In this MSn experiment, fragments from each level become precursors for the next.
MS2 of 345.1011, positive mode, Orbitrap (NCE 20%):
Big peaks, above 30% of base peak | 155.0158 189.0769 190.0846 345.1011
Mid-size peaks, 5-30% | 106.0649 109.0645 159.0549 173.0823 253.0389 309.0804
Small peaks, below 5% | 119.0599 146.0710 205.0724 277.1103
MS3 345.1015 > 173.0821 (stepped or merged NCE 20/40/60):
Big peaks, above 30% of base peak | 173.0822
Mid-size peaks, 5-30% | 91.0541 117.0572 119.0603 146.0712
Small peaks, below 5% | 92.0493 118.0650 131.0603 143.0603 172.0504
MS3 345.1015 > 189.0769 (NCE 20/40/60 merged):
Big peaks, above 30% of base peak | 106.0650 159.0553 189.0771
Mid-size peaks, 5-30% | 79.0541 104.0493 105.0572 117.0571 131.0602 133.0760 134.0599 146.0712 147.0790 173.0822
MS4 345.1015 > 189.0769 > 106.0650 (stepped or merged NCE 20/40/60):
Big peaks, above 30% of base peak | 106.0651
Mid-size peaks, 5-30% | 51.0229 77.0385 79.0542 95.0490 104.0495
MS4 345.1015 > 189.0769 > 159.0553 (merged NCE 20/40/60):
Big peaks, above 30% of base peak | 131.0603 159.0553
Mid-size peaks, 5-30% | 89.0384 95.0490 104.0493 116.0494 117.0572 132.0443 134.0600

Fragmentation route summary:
C16H17N4O3S+ -(C7H8O3S)-> C9H9N4+
C16H17N4O3S+ -(C7H8O2S)-> C9H9N4O+ -(C2HN3O)-> C7H8N+
C16H17N4O3S+ -(C7H8O2S)-> C9H9N4O+ -(H2N2)-> C9H7N2O+
1. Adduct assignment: [M+H]+
2. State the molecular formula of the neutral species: C16H16N4O3S
3. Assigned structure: Cc1ccc(S(=O)(=O)Nc2cccc(-n3cn[nH]c3=O)c2C)cc1
